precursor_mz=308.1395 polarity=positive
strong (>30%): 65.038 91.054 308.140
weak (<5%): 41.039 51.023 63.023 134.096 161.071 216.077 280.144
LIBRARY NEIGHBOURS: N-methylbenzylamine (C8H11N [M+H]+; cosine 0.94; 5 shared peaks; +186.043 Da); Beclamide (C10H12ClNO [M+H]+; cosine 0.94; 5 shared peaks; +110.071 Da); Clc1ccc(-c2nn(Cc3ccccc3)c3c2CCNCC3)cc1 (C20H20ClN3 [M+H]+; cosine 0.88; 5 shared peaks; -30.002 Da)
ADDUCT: [M+H]+
CANDIDATE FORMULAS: C18H17N3O2 (+0.5 ppm), C11H17N9S (-1.8 ppm), C8H15F2N9O2 (+1.8 ppm); 17 CHNOPSFCl formulas within 5 ppm
FORMULA: C18H17N3O2
FRAGMENTS: 134.096 C9H12N+, 91.054 C7H7+
DIAGNOSTIC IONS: 91.054 = benzyl/tropylium
GROUPS: lactam, benzene ring, piperazine
SMILES: O=C1CN(c2nc3ccccc3o2)CCN1Cc1ccccc1
INSTRUMENT: Orbitrap ID-X, MSn scans merged into one pseudo-MS2
COLLISION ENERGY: stepped or merged NCE 20/30/40/60
